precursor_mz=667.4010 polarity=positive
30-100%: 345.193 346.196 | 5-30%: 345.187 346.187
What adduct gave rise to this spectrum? [2M+Na]+
Which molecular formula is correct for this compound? C21H26N2O
Key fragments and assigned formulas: 345.193 C21H26N2NaO+
Ring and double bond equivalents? 10
MS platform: Bruker timsTOF Pro 2
CE: 20 eV
CCS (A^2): 258.4
